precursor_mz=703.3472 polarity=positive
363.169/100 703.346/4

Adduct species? [2M+Na]+
Molecular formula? C20H24N2O3
Which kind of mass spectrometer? Bruker timsTOF Pro 2
Collision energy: 20 eV
CCS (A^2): 244.4
